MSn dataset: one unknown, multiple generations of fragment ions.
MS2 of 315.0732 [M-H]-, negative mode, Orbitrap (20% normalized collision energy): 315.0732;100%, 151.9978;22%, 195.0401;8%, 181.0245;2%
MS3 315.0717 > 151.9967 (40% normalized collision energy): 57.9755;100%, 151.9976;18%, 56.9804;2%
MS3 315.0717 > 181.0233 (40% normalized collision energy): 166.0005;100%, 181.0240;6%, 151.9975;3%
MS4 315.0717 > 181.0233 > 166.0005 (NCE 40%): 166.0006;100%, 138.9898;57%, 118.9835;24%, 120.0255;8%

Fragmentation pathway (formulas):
C15H12FN4OS- -(C8H9N3O)-> C7H3FNS-
C15H12FN4OS- -(C7H6N2O)-> C8H6FN2S- -(CH3)-> C7H3FN2S-
{"formula": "C15H13FN4OS", "smiles": "CN(CC(=O)Nc1cccnc1)c1nc2c(F)cccc2s1"}
